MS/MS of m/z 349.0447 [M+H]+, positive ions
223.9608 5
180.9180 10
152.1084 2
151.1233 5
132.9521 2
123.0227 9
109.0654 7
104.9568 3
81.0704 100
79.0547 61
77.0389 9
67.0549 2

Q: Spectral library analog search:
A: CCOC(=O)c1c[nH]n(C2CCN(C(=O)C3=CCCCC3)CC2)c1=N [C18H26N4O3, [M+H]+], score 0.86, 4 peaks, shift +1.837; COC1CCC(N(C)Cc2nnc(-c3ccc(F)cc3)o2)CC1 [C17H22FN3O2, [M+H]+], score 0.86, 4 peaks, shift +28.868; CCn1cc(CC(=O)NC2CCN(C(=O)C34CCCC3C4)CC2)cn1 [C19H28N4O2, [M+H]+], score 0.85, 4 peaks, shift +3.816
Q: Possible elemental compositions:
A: C20H13O2PS (+0.1 ppm), C13H17ClN2O3S2 (+1.5 ppm), C11H14ClN4O5P (-4.6 ppm), C10H13ClN6O4S (-9.6 ppm); 141 CHNOPSFCl formulas within 10 ppm
Q: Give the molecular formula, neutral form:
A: C13H17ClN2O3S2
Q: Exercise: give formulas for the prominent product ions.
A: 180.9180 C4H2ClO2S2+; 81.0704 C6H9+; 79.0547 C6H7+
Q: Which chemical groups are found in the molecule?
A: amide, sulfonamide, thiophene, aryl chloride
Q: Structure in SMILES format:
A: O=C(NCCNS(=O)(=O)c1ccc(Cl)s1)C1CC1C1CC1
Q: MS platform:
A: Bruker timsTOF Pro 2
Q: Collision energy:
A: 40 eV
Q: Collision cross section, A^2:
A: 180.8
